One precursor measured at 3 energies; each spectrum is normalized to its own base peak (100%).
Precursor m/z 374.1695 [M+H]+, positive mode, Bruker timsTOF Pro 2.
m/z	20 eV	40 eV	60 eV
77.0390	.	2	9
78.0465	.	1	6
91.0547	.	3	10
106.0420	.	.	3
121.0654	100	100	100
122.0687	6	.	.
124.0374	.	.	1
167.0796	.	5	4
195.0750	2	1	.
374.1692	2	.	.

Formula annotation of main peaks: 121.0654 C8H9O+, 91.0547 C7H7+
Composition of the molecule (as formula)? C17H22F3N3O3
2D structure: COc1ccc(CN(C)C(=O)CN2CCN(CC(F)(F)F)C(=O)C2)cc1
Name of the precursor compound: N-[(4-methoxyphenyl)methyl]-N-methyl-2-[3-oxo-4-(2,2,2-trifluoroethyl)piperazin-1-yl]acetamide
